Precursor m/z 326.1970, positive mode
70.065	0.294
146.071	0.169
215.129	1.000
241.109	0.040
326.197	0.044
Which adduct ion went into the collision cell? [M+H]+
Neutral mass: 325.1903
Formula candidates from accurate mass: C18H31NS2 (-0.2 ppm), C10H27N7O3S (+0.4 ppm), C18H23N5O (-1.7 ppm), C17H27NO5 (+2.5 ppm), C10H25ClFN9 (-2.5 ppm); 9 CHNOPSFCl formulas within 5 ppm
Formula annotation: C18H23N5O
Determine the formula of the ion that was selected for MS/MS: C18H24N5O+
Q: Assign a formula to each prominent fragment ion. 241.109 C13H13N4O+; 215.129 C12H15N4+; 146.071 C8H8N3+; 70.065 C4H8N+
Which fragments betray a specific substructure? 70.065 = pyrrolinium (proline/pyrrolidine immonium)
Structure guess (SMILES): c1(-c2n[nH]c(C3CCCN3C(=O)NC3CCCC3)n2)ccccc1
Instrument: Orbitrap ID-X
CE: NCE 20
